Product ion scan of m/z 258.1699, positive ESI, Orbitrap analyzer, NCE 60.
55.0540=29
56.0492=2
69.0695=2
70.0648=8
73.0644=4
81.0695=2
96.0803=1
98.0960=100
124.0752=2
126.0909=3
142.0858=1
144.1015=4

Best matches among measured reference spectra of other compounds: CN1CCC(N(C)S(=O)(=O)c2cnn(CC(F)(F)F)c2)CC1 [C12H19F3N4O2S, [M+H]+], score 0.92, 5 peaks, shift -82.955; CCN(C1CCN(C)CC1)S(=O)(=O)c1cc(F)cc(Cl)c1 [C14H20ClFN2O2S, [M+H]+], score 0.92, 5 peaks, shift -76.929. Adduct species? [M+H]+. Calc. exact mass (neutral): 257.1627. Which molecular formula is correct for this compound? C13H23NO4. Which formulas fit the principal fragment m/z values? 144.1015 C7H14NO2+, 126.0909 C7H12NO+, 98.0960 C6H12N+, 73.0644 C4H9O+, 70.0648 C4H8N+, 55.0540 C4H7+. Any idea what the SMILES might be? C1(C)(C(=O)O)CCCN(C(=O)CCC(C)OC)C1.
